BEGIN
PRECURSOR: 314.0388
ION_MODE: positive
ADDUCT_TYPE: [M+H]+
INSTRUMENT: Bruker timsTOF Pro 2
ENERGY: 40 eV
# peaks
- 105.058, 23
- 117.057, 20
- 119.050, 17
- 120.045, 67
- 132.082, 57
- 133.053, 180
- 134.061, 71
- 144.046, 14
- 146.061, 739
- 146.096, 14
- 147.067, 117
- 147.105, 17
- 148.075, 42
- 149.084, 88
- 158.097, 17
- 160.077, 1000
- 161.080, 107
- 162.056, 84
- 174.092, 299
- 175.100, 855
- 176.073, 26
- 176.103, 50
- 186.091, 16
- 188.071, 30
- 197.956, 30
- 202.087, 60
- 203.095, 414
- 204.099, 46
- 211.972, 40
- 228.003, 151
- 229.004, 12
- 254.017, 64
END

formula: C13H16BrNO3
smiles: COC(C)C(=O)N1CC(C)Oc2ccc(Br)cc21
